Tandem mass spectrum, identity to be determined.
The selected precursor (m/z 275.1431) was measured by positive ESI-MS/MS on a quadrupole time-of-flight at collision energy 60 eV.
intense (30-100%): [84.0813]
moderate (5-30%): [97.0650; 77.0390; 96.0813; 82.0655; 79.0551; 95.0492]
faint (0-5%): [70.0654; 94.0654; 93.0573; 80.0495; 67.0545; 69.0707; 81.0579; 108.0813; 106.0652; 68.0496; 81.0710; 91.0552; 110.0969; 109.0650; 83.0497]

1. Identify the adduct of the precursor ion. [M+H]+
2. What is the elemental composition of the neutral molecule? C12H22N2O3S
3. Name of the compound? 7-(piperidine-1-sulfonyl)-2-oxa-7-azaspiro[4.4]nonane
4. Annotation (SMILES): O=S(=O)(N1CCCCC1)N1CCC2(CCOC2)C1
